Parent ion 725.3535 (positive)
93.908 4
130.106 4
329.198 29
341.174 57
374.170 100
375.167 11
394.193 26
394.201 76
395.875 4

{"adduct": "[2M+Na]+", "formula": "C18H21N7O", "fragments": "374.170 C18H21N7NaO+", "rdbe": "12", "smiles": "Cn1nnc2ccc(C(=O)N3CCCC3Cn3cc(C4CC4)nn3)cc21", "instrument": "Bruker timsTOF Pro 2", "collision_energy": "20/40/60 eV combined", "ccs": "263.4"}
